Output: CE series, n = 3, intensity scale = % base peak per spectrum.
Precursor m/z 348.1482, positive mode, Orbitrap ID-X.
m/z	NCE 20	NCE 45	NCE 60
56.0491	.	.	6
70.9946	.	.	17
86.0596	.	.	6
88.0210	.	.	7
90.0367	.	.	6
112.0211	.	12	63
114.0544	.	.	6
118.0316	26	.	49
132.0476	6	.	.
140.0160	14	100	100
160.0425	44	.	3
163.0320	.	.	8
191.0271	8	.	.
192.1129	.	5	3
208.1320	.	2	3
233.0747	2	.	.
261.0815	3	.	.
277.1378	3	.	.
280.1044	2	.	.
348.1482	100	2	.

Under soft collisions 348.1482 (C16H22N5O2S+) leads; under hard collisions 140.0160 (C6H6NOS+) leads.
{"adduct": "[M+H]+", "formula": "C16H21N5O2S", "smiles": "Cc1cc(CNC(=O)c2sc(C)nc2C)nc(N2CCOCC2)n1"}
